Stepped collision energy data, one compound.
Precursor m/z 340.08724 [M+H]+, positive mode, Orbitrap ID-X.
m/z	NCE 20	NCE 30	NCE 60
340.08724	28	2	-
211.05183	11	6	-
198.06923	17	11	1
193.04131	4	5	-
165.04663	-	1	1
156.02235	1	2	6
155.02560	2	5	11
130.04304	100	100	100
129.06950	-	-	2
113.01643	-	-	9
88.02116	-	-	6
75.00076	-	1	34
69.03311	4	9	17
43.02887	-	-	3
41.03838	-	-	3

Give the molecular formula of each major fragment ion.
211.05183 C11H12ClO2+; 198.06923 C8H12N3OS+; 155.02560 C8H8ClO+; 130.04304 C4H8N3S+; 69.03311 C4H5O+
Molecular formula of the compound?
C15H18ClN3O2S
Connectivity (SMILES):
CCc1nnc(NC(=O)CCCOc2ccc(Cl)cc2C)s1
